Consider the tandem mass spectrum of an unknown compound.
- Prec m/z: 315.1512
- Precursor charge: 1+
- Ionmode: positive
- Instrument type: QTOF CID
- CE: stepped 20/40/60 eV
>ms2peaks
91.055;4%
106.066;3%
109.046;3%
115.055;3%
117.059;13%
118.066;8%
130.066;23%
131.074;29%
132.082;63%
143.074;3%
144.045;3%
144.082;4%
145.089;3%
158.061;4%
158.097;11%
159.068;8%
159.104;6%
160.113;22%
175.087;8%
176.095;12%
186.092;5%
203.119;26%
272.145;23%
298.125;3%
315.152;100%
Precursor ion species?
[M+H]+
Molecular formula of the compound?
C18H19FN2O2
Which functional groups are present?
amide, aniline nitrogen, benzene ring, aryl fluoride
Assigned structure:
C1CCc2c(C(N)=O)cccc2N1CCOc1cccc(F)c1
